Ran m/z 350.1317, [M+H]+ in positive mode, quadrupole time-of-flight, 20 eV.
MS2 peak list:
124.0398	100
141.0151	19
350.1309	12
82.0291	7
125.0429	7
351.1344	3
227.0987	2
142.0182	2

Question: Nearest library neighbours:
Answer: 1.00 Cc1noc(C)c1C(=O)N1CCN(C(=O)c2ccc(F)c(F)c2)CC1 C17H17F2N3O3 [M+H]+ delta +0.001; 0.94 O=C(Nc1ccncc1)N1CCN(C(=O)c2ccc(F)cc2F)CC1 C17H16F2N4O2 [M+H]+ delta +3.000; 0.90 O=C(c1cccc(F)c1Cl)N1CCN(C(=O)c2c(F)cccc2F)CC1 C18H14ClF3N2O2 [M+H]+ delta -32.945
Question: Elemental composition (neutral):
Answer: C17H17F2N3O3
Question: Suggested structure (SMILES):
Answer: Cc1noc(C)c1C(=O)N1CCN(C(=O)c2ccc(F)cc2F)CC1
